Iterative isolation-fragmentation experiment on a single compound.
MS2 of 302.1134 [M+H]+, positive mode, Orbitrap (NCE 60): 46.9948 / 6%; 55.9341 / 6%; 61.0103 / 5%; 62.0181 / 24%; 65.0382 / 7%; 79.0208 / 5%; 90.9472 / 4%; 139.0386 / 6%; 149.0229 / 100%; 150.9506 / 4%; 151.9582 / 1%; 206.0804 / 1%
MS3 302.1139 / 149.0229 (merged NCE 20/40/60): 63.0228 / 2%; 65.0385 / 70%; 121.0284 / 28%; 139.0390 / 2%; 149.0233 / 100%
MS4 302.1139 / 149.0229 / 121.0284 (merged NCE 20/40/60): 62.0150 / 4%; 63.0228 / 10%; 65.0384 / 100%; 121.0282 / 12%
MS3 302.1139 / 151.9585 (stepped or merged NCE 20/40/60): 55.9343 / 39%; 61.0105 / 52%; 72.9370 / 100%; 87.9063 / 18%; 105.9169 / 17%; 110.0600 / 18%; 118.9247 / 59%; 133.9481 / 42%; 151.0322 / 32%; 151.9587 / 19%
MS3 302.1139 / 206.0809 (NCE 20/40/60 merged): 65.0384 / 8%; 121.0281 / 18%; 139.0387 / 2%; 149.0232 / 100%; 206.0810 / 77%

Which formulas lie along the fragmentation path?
C15H16N3O4+, minus C7H11N3O gives C8H5O3+, minus CO gives C7H5O2+
C15H16N3O4+, minus C4H4N2O gives C11H12NO3+
Elemental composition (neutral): C15H15N3O4
Structure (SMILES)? O=C(NCCCn1ncccc1=O)c1ccc2c(c1)OCO2
